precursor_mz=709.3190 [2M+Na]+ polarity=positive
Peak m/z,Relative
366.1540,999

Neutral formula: C17H21N5O3
Ion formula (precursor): C34H42N10NaO6+
Annotated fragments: 366.1540 C17H21N5NaO3+
Which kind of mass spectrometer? Bruker timsTOF Pro 2
CE: 40 eV
CCS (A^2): 253.0
